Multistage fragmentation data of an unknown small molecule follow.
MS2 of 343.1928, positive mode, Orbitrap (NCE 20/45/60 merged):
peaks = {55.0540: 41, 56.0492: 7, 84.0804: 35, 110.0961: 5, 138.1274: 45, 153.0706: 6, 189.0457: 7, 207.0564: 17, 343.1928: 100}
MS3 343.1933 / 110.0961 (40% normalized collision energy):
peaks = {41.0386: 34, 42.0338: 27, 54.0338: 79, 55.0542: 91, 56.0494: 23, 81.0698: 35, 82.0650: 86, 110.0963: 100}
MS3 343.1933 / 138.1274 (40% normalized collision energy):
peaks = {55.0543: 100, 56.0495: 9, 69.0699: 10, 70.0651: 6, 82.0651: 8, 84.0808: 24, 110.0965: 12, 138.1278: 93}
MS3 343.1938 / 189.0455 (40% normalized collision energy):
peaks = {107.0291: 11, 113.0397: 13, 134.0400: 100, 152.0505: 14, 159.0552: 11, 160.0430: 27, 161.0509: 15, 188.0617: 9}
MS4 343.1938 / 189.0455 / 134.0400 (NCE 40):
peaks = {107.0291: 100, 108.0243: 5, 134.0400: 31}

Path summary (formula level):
C19H24FN4O+, minus C12H12FN3O gives C7H12N+
C19H24FN4O+, minus C10H8FN3O gives C9H16N+
C19H24FN4O+, minus C9H18N2 gives C10H6FN2O+, minus C2HNO gives C8H5FN+
- How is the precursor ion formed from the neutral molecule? [M+H]+
- Anyone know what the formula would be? C19H23FN4O
- Best-matching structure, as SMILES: O=C(NC1CCN(CC2CC2)CC1)c1ccn(-c2ccc(F)cc2)n1
